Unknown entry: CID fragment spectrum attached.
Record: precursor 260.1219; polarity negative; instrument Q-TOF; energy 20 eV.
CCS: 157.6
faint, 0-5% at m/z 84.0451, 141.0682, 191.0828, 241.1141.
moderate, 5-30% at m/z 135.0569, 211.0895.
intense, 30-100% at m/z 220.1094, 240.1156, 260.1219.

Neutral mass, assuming [M-H]-: 260.1219 + 1.0073 = 261.1292 Da.
formula_candidates=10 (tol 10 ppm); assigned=C11H17F2N3O2; error=+1.1 ppm; rdbe=4
Top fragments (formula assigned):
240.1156 C11H15FN3O2-, loss of hydrogen fluoride (FH)
220.1094 C11H14N3O2-, loss of F2H2
211.0895 C10H12FN2O2-, loss of CH4FN
135.0569 C7H7N2O-, loss of C4H9F2NO
84.0451 C4H6NO-, loss of C7H10F2N2O
The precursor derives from N-(4,4-difluoropiperidin-3-yl)-2-(2-oxopyrrolidin-1-yl)acetamide (C11H17F2N3O2), SMILES O=C(CN1CCCC1=O)NC1CNCCC1(F)F.
